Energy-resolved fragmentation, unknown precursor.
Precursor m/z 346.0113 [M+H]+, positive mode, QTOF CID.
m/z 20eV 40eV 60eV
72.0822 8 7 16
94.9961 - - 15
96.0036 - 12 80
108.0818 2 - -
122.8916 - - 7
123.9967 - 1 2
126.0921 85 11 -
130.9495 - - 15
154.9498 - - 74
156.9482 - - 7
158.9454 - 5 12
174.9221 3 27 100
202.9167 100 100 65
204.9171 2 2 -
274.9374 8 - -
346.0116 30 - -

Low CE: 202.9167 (C6H4BrOS+) most intense. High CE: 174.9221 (C5H4BrS+) most intense.
{"fragments": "202.9167 C6H4BrOS+, 174.9221 C5H4BrS+, 154.9498 C6H4Br+, 126.0921 C7H12NO+, 96.0036 C5H4S+, 94.9961 C5H3S+, 72.0822 C4H10N+", "formula": "C13H16BrNO3S", "smiles": "C=C(C)CNC(=O)CCS(=O)(=O)c1cccc(Br)c1", "name": "3-(3-bromobenzenesulfonyl)-N-(2-methylprop-2-en-1-yl)propanamide"}
